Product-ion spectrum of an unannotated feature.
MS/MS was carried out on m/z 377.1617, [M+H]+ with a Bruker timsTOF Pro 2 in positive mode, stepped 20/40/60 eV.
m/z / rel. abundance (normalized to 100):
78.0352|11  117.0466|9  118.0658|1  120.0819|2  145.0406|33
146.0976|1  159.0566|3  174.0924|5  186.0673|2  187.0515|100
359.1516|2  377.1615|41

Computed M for [M+H]+: 377.1617 - 1.0073 = 376.1544
104 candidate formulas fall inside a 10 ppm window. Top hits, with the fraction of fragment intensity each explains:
C16H23F3N4OS -0.1 ppm, 99%
C14H20N10OS +0.5 ppm, 100%
C18H21FN4O4 -0.7 ppm, 100%
C21H20N4O3 +2.3 ppm, 100%
C11H18F2N10O3 +3.4 ppm, 100%
Coverage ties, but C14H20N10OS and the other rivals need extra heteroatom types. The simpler C21H20N4O3 is right (+2.3 ppm; RDBE 14).
Explained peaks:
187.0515 C10H7N2O2+, loss of C11H14N2O
174.0924 C11H12NO+, loss of C10H9N3O2
145.0406 C8H5N2O+, loss of C13H16N2O2
117.0466 C7H5N2+, loss of C14H16N2O3
78.0352 C5H4N+, loss of C16H17N3O3
Substructure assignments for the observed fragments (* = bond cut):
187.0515 *C(=O)c1c(-c2ccccn2)noc1C
174.0924 *C1CCN(c2ccc(C)cc2)C1=O
145.0406 *c1onc(-c2ccccn2)c1*
78.0352 *c1ccccn1
Matched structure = 5-methyl-N-[1-(4-methylphenyl)-2-oxopyrrolidin-3-yl]-3-(pyridin-2-yl)-1,2-oxazole-4-carboxamide, C21H20N4O3, Cc1ccc(N2CCC(NC(=O)c3c(-c4ccccn4)noc3C)C2=O)cc1
